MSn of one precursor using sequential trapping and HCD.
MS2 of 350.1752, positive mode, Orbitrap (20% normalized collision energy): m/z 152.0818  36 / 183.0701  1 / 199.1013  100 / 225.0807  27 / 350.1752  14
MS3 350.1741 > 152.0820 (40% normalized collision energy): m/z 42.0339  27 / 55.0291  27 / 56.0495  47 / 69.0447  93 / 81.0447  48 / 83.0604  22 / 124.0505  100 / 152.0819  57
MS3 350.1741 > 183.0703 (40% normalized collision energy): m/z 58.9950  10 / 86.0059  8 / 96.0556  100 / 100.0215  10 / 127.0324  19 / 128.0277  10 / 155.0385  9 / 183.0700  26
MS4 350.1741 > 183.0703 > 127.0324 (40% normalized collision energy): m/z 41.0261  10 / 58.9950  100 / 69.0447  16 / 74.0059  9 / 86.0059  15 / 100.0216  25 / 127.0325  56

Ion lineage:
C15H24N7OS+ -(C8H14N4S)-> C7H10N3O+
C15H24N7OS+ -(C8H13N3O)-> C7H11N4S+ -(C2H4N2)-> C5H7N2S+
Anyone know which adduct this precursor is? [M+H]+. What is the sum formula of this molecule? C15H23N7OS. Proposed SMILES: CCc1nsc(N2CCN(C(=O)Nc3cn(C)nc3CC)CC2)n1.
